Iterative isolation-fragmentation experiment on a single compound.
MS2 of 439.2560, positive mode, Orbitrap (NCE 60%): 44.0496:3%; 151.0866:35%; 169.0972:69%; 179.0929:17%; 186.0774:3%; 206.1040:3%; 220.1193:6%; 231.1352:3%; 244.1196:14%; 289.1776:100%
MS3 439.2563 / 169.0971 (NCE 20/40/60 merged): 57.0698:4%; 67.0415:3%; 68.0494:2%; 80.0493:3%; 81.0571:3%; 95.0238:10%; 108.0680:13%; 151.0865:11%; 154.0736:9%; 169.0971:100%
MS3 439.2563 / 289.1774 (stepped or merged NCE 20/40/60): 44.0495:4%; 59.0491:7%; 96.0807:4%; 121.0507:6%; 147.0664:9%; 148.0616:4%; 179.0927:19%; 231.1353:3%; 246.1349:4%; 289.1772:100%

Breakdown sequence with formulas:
C22H31N8O2+, minus C8H10N2O gives C14H21N6O+
Adduct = [M+H]+
Formula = C22H30N8O2
Smiles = COCCn1cnc2c(N3CC4CN(C(=O)c5cc(C(C)(C)C)[nH]n5)CC4C3)ncnc21
